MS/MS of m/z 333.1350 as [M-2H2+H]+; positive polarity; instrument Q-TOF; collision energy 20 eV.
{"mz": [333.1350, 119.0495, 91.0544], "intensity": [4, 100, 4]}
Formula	C19H20N4O2
Groups	amide, primary amine, benzene ring
Smiles	CC(Cn1ncc2ccccc2c1=O)NC(=O)c1cccc(CN)c1
Name	3-(aminomethyl)-N-[1-(1-oxo-1,2-dihydrophthalazin-2-yl)propan-2-yl]benzamide
